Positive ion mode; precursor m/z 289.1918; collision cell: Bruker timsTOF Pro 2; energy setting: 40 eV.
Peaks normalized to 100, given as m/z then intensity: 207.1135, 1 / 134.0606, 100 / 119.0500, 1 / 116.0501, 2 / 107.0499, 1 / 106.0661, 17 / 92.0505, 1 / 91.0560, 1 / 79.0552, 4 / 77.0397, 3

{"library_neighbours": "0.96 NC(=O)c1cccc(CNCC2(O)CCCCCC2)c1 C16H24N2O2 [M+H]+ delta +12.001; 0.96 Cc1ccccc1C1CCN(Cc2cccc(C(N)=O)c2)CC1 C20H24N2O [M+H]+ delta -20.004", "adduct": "[M+H]+", "neutral_mass": "288.1838", "candidate_formulas": "C17H24N2O2 (+2.6 ppm), C16H29ClO2 (-3.8 ppm), C12H25ClN6 (+5.6 ppm); 11 CHNOPSFCl formulas within 10 ppm", "formula": "C17H24N2O2", "smiles": "NC(=O)c1cccc(CN2CCOCC(C3CCC3)C2)c1"}
